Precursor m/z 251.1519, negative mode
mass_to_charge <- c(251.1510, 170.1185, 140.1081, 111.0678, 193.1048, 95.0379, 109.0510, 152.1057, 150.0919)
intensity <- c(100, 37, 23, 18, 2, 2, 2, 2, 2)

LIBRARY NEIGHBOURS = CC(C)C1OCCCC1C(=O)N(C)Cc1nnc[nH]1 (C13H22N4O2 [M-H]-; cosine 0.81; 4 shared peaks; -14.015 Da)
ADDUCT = [M-H]-
CANDIDATE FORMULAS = C12H20N4O2 (+2.2 ppm), C9H21FN4O3 (-2.3 ppm), C11H24O6 (+7.5 ppm); 6 CHNOPSFCl formulas within 10 ppm
FORMULA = C12H20N4O2
RDBE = 5
GROUPS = amide
SMILES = CCC1OCCCC1C(=O)N(C)Cc1nnc[nH]1
INSTRUMENT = Bruker timsTOF Pro 2
COLLISION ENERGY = stepped 20/40/60 eV
CCS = 169.4
